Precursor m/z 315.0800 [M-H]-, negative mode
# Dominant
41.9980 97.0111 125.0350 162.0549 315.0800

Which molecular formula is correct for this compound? C16H16N2O3S. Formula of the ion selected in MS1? C16H15N2O3S-. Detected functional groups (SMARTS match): amide; furan; thiophene. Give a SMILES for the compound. Cc1csc(C(=O)NCc2ccc(-c3c(C)noc3C)o2)c1. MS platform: Orbitrap ID-X. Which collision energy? 20% (normalized).
